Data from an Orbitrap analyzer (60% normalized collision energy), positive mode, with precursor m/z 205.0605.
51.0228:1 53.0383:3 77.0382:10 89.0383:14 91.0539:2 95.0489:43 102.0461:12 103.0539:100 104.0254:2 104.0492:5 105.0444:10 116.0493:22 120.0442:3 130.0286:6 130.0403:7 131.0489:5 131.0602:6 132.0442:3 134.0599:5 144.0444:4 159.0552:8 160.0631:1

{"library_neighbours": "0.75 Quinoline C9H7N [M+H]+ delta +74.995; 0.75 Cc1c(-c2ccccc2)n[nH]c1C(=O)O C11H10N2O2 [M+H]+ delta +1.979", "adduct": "[M+H]+", "neutral_mass": "204.0535", "candidate_formulas": "C10H8N2O3 (-1.3 ppm), C7H12ClF3O (+1.7 ppm), C6H12F3O2P (+2.6 ppm), C5H9ClN6O (+2.9 ppm); 5 CHNOPSFCl formulas within 5 ppm", "formula": "C10H8N2O3", "groups": "carboxylic acid; benzene ring", "smiles": "O=C(O)Cc1n[nH]c(=O)c2ccccc12"}
